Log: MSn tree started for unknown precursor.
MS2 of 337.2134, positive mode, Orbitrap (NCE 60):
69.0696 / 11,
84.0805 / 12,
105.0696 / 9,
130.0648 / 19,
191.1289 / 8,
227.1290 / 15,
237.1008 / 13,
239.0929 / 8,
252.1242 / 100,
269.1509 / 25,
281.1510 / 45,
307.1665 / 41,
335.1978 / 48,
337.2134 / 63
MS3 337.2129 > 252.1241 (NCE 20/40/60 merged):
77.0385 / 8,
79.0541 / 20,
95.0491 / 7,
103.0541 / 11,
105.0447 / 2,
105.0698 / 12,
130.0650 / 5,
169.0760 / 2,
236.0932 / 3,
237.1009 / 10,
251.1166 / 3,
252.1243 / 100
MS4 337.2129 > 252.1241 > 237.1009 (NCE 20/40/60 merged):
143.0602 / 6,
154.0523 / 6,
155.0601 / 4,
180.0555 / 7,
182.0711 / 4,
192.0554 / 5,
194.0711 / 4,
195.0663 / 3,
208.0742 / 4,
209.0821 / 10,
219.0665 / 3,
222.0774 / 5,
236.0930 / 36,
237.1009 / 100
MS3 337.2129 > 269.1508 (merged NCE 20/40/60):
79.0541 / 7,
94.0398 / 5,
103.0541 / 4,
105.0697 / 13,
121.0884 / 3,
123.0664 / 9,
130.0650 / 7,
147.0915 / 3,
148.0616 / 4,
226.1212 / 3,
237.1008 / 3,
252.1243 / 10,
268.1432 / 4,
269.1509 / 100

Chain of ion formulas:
C19H25N6+ -(C5H11N)-> C14H14N5+ -(CH3)-> C13H11N5+
C19H25N6+ -(C5H8)-> C14H17N6+
Adduct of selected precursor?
[M+H]+
Chemical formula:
C19H24N6
What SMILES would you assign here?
Cc1cc(C)ccc1Nc1nc(N2CCCCC2)nc2c1cnn2C
